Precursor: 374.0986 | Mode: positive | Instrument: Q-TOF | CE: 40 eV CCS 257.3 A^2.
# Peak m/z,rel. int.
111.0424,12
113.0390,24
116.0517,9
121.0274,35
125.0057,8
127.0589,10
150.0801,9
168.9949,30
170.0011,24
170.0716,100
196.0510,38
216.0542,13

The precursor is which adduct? [M+H]+. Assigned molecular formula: C15H17F2N3O4S. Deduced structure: CC(C)Cn1cc(NS(=O)(=O)c2cccc(C(=O)O)c2)c(C(F)F)n1.
